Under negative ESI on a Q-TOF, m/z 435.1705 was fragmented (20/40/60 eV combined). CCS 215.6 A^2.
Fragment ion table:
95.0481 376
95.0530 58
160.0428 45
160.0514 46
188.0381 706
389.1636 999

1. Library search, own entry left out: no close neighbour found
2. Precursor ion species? [M+HCOO]-
3. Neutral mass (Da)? 390.1726
4. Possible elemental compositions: C19H26N4O3S (-0.7 ppm), C14H21F3N8O2 (-4.3 ppm), C15H27F4N2O3P (+7.1 ppm), C12H26F3N6O3P (-8.5 ppm), C10H22F4N10S (+9.5 ppm); 109 CHNOPSFCl formulas within 10 ppm
5. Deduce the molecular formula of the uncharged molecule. C19H26N4O3S
6. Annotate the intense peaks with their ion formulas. 389.1636 C19H25N4O3S-, 188.0381 C7H10NO3S-, 160.0514 C8H6N3O-, 160.0428 C6H10NO2S-
7. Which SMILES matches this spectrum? Cc1cn(C(C)c2ccccc2)nc1NC(=O)NCC1CCS(=O)(=O)CC1
